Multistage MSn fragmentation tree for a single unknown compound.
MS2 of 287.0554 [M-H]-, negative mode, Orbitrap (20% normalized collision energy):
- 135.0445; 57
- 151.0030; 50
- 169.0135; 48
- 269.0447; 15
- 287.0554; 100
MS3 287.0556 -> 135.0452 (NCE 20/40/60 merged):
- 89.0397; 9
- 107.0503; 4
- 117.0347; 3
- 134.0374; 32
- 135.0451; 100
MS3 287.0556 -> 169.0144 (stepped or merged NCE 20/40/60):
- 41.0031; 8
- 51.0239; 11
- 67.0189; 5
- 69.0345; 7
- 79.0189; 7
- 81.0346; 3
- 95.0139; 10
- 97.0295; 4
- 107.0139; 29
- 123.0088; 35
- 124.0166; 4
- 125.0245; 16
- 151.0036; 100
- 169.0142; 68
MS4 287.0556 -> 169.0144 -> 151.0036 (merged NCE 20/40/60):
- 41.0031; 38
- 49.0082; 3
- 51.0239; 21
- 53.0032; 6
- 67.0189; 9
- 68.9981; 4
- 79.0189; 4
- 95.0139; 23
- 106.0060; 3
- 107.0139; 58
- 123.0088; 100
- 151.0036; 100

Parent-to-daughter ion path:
C15H11O6- -(C7H4O4)-> C8H7O2-
FORMULA: C15H12O6
SMILES: O=C1CC(c2ccc(O)c(O)c2)Oc2c1ccc(O)c2O
NAME: Isookanin
REPORTED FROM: Acacia papyrocarpa, Acacia melanoxylon, Acacia confusa
